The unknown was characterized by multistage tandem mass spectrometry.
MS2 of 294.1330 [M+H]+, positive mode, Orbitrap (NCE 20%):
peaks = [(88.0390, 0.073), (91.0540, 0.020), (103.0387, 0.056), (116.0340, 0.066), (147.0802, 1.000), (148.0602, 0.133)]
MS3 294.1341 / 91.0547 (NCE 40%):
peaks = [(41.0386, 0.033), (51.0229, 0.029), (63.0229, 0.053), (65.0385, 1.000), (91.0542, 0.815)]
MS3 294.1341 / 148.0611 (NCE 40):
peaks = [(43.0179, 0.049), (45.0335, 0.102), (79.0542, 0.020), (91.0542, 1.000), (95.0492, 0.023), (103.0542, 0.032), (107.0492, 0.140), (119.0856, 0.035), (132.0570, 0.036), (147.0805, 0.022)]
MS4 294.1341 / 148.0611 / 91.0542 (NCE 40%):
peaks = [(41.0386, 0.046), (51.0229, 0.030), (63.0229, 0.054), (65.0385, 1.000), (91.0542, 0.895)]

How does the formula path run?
C15H20NO5+, minus C8H13NO5 gives C7H7+
C15H20NO5+, minus C10H10O gives C5H10NO4+
Which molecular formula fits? C15H19NO5
Identify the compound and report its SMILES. O1c2ccccc2C(NC(=O)COCC(=O)OC)CC1C
